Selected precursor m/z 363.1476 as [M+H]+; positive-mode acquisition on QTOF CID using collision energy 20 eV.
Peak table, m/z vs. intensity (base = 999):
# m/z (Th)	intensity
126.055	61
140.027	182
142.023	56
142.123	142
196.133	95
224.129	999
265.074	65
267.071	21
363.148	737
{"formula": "C19H23ClN2O3", "smiles": "O=C1CC(C(=O)N2CCOC3CCCCC32)CN1c1ccc(Cl)cc1"}
